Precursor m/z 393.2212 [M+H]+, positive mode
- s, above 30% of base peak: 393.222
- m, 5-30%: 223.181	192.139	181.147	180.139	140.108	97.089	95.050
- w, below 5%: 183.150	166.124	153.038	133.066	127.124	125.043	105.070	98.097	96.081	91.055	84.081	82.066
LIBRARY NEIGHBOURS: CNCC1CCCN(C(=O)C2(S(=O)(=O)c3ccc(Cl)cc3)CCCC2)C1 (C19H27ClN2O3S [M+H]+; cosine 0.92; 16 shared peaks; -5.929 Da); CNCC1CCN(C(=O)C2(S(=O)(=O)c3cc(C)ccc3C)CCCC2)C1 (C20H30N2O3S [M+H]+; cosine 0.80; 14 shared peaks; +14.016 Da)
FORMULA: C21H32N2O3S
DIAGNOSTIC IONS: 84.081 = tetrahydropyridinium (piperidine type)
SMILES: C(NC)C1CCCN(C(=O)C2(S(=O)(=O)c3cc(C)ccc3C)CCCC2)C1
INSTRUMENT: Bruker timsTOF Pro 2
COLLISION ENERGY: 20/40/60 eV combined
CCS: 189.2
